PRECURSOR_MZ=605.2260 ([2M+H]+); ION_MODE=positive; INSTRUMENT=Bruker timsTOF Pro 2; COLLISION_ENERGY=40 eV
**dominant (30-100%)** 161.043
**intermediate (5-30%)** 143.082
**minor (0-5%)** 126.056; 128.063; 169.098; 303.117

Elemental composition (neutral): C16H18N2O2S. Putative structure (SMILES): CC(NC(=O)C1CCNC(=O)C1)c1cc2ccccc2s1.
